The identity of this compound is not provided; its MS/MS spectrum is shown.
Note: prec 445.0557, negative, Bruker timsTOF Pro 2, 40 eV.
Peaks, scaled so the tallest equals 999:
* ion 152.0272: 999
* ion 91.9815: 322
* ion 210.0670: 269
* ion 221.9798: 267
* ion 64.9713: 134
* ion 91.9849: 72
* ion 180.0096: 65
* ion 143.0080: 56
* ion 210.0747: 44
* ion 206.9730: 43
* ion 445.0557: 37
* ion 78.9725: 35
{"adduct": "[M-H]-", "formula": "C19H21Cl2FN2O3S", "smiles": "O=S(=O)(Cc1ccc(F)c(Cl)c1)NCC(c1ccccc1Cl)N1CCOCC1", "name": "1-(3-chloro-4-fluorophenyl)-N-[2-(2-chlorophenyl)-2-(morpholin-4-yl)ethyl]methanesulfonamide"}
